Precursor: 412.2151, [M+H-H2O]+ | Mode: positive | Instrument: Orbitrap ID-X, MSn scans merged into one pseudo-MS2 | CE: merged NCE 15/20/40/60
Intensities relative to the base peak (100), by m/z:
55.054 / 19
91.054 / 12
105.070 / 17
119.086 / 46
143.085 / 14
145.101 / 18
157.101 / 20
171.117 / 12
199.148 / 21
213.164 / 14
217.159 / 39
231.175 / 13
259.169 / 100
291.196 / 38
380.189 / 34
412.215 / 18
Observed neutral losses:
CH4O (methanol) to 380.189
Proposed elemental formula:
C21H35NO6S
Assigned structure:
COC1C=CC(C)(O)C(SCC(N)C(=O)O)CC(=O)OC(C)C(C)CCC=C1C
